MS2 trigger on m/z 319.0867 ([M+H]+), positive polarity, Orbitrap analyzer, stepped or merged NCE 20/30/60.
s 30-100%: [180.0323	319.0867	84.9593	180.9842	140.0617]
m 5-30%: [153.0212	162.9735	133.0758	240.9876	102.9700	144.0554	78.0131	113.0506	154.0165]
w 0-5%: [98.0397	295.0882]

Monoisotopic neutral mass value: 318.0796. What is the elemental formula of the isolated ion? C14H13ClFN6+. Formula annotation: C14H12ClFN6. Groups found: aniline nitrogen, nitrile, pyridine, piperazine, pyrimidine, aryl fluoride, aryl chloride. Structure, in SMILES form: N#Cc1cnc(N2CCN(c3ncc(F)cn3)CC2)c(Cl)c1.
